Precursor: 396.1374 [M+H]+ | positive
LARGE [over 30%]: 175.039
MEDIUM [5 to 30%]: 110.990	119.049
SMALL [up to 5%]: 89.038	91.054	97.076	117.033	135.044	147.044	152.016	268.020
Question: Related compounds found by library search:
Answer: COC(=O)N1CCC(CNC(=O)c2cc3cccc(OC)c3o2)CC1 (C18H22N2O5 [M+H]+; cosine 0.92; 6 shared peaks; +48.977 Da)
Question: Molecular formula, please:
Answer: C21H21N3O3S
Question: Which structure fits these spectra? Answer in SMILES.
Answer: COc1cccc2cc(C(=O)NCC(c3ccsc3)n3nc(C)cc3C)oc12
Question: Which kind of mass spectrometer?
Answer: Orbitrap ID-X
Question: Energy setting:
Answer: NCE 60%
